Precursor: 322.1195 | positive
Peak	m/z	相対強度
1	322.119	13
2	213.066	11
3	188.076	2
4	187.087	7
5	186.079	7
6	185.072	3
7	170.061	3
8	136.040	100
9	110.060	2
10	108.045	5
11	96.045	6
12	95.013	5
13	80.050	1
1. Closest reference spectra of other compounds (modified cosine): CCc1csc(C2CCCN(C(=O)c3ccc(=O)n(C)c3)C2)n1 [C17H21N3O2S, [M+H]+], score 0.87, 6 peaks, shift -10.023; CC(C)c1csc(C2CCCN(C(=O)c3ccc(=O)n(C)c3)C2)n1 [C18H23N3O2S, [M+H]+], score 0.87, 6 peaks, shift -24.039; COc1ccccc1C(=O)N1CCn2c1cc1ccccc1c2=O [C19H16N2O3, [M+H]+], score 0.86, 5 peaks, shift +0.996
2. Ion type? [M+H]+
3. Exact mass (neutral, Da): 321.1113
4. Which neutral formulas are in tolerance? C7H18ClF2N7O3 (-1.7 ppm), C18H15N3O3 (+2.7 ppm), C10H16F5N3O3 (+3.2 ppm), C11H12FN9O2 (+7.6 ppm); 51 CHNOPSFCl formulas within 10 ppm
5. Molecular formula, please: C18H15N3O3
6. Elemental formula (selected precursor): C18H16N3O3+
7. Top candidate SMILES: c1c(C(=O)Nc2cccc(Oc3ccncc3)c2)ccc(=O)n1C
8. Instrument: Bruker timsTOF Pro 2
9. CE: 40 eV
10. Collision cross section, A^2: 187.5
